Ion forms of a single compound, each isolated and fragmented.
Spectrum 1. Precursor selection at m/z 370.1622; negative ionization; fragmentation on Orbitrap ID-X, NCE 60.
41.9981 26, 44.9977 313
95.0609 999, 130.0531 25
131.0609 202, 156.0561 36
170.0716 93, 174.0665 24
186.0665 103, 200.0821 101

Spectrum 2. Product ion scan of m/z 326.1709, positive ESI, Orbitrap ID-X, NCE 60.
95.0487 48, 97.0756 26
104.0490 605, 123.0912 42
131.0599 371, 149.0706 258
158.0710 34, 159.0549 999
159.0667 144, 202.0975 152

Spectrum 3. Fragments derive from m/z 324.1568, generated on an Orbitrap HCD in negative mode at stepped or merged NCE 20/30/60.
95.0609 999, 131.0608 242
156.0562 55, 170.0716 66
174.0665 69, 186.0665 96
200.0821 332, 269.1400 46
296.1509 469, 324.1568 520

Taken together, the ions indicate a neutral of 325.1640 from 370.1622 as [M+HCOO]-, 325.1636 from 326.1709 as [M+H]+, 325.1641 from 324.1568 as [M-H]-.
Top-ranked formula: C16H19N7O
What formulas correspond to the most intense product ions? from the [M+H]+ precursor, 159.0667 C8H7N4+, 149.0706 C8H9N2O+, 123.0912 C7H11N2+, 104.0490 C7H6N+
Putative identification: EiM08-40251
Which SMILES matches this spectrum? Cc1cc(C)n(CCNC(=O)c2ccc(C)c(-n3cnnn3)c2)n1
